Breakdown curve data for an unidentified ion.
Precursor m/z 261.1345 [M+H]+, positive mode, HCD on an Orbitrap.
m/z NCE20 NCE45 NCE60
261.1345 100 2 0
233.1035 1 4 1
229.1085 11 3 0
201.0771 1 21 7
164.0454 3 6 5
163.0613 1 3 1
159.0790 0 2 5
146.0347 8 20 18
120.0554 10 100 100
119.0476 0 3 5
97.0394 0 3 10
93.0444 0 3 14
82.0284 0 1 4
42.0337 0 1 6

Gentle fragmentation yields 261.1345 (C13H17N4O2+) as the main ion, while stronger fragmentation makes 120.0554 (C6H6N3+) the main ion.
Q: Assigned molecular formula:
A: C13H16N4O2
Q: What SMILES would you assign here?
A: COC1(CNC(=O)c2cnc3cccnn23)CCC1
